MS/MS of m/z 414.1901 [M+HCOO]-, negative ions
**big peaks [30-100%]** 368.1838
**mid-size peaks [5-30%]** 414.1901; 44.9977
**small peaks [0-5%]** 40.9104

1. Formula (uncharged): C18H23N7O2
2. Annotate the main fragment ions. 368.1838 C18H22N7O2-
3. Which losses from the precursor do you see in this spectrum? CH2O2 (formic acid from the adduct) to 368.1838
4. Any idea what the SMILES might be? O=C(NCC12CCCC1CN(c1ccc3nnnn3n1)C2)C1=CCOCC1
5. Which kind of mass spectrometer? Orbitrap ID-X
6. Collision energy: NCE 15
